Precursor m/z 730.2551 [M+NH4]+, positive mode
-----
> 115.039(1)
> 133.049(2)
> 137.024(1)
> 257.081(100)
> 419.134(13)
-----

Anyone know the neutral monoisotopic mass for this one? 712.2215
What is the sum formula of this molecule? C32H40O18
Which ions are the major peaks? 419.134 C21H23O9+; 257.081 C15H13O4+
Compound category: Flavonoid glycosides
State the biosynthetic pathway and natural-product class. Shikimates and Phenylpropanoids; Flavonoids
Q: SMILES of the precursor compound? c1cc(C2CC(=O)c3ccc(OC4OC(CO)C(O)C(O)C4O)cc3O2)ccc1OC1OC(CO)C(O)C(O)C1OC1OCC(O)(CO)C1O
Any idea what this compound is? Glucoquiritin apioside
Biological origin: Glycyrrhiza uralensis, Glycyrrhiza inflata
Which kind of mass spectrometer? Orbitrap ID-X
CE: NCE 20%
